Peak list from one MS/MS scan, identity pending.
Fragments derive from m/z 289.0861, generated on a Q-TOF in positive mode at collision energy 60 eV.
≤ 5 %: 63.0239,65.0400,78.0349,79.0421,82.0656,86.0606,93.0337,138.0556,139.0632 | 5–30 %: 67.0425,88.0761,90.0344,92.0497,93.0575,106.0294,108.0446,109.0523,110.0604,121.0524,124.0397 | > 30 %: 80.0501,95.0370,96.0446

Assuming [M+H]+, subtracting the adduct gives 289.0861 - 1.0073 = 288.0788 Da for the neutral.
formula_candidates=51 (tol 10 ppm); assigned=C11H16N2O5S; error=+2.9 ppm; rdbe=5
MS2 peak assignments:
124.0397 C6H6NO2+, loss of C5H11NO3S
96.0446 C5H6NO+, loss of C6H11NO4S
95.0370 C5H5NO+, loss of C6H12NO4S
80.0501 C5H6N+, loss of C6H11NO5S
67.0425 C4H5N+, loss of C7H12NO5S
Candidate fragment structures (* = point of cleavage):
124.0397 *Nc1cccc(O*)c1O
Assigned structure COc1cccc(NS(=O)(=O)N2CCOCC2)c1O; molecular formula C11H16N2O5S.
